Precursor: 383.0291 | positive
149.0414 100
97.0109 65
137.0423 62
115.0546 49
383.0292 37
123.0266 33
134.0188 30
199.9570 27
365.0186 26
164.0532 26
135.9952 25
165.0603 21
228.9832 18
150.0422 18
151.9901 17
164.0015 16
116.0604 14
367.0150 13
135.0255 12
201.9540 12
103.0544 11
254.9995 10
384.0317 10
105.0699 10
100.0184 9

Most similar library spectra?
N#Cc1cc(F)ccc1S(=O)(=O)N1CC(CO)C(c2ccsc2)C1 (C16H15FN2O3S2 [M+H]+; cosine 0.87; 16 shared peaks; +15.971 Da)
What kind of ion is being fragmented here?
[M+H]+
Computed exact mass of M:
382.0213
Elemental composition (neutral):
C16H15ClN2O3S2
Major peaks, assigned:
365.0186 C16H14ClN2O2S2+, 199.9570 C7H3ClNO2S+, 164.0532 C9H10NS+, 149.0414 C9H9S+, 137.0423 C8H9S+, 134.0188 C8H6S+, 123.0266 C7H7S+, 97.0109 C5H5S+
SMILES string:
N#Cc1cc(Cl)ccc1S(=O)(=O)N1CC(CO)C(c2ccsc2)C1
Instrument:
Bruker timsTOF Pro 2
CE:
20/40/60 eV combined
CCS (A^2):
182.1
